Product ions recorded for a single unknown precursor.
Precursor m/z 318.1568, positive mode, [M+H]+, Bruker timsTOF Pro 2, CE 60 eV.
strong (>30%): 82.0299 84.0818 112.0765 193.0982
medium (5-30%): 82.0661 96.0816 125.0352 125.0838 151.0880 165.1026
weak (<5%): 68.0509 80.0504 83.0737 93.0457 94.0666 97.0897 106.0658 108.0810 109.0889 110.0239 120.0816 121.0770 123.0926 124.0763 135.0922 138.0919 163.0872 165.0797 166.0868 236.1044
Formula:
C15H19N5O3
Which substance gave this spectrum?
1-(2-{2-[(4-methyl-1H-pyrazol-1-yl)methyl]pyrrolidin-1-yl}-2-oxoethyl)-1,2,3,4-tetrahydropyrimidine-2,4-dione
Can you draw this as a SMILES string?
Cc1cnn(CC2CCCN2C(=O)Cn2ccc(=O)[nH]c2=O)c1
